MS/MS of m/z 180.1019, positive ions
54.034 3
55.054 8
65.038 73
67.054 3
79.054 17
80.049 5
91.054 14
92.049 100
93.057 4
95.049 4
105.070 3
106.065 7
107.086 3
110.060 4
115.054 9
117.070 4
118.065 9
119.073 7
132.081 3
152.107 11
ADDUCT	[M+H]+
CANDIDATE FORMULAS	C10H13NO2 (0.0 ppm), C5H14ClN5 (+4.7 ppm)
FORMULA	C10H13NO2
FRAGMENTS	152.107 C9H14NO+, 118.065 C8H8N+, 115.054 C9H7+, 92.049 C6H6N+, 91.054 C7H7+
NEUTRAL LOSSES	CO (carbon monoxide) to 152.107
CLASS	Organoheterocyclic compounds > Pyridines and derivatives > Pyridinecarboxylic acids and derivatives
SMILES	CCCCc1ccc(C(=O)O)nc1
NAME	fusaric acid
MAIN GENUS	Fusarium
INSTRUMENT	Orbitrap ID-X
COLLISION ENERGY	60% (normalized)
